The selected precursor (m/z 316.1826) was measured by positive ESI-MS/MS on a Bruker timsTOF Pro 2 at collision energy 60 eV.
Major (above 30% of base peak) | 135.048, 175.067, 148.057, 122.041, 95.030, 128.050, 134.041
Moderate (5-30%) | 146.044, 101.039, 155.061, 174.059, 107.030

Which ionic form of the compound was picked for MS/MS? [M+H]+. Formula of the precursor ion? C18H23FN3O+. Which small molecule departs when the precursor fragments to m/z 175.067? C8H15NO. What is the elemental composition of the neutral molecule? C18H22FN3O. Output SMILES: Fc1ccccc1-n1ccc(CN2CCCC3(CCOC3)C2)n1.
